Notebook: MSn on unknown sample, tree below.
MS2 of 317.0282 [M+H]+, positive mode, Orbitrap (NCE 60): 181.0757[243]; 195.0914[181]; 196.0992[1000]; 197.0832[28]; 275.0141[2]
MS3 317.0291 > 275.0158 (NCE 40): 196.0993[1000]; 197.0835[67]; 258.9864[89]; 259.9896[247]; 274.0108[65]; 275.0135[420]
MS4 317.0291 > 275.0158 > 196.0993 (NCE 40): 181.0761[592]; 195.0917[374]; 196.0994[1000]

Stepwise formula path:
C15H14BrN2O+ -(C2H2O)-> C13H12BrN2+ -(Br)-> C13H12N2+
{"formula": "C15H13BrN2O", "smiles": "CC(=O)Nc1ccc2c(c1)c1cc(Br)ccc1n2C"}
